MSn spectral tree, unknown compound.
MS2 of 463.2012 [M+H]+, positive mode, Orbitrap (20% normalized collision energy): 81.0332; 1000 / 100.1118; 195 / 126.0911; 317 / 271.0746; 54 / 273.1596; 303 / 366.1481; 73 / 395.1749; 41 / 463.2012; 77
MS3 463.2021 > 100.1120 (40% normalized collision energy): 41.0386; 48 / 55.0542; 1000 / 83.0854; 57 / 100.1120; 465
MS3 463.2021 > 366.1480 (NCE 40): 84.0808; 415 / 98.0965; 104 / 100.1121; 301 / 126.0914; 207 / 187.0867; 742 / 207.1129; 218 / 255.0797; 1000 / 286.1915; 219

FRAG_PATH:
C22H31N4O5S+ -(C16H17N3O5S)-> C6H14N+
C22H31N4O5S+ -(C5H7NO)-> C17H24N3O4S+
{"formula": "C22H30N4O5S", "smiles": "O=C(NCc1ccco1)C1CCCN(S(=O)(=O)c2c[nH]c(C(=O)N3CCCCCC3)c2)C1", "name": "1-{[5-(AZEPANE-1-CARBONYL)-1H-PYRROL-3-YL]SULFONYL}-N-[(FURAN-2-YL)METHYL]PIPERIDINE-3-CARBOXAMIDE"}
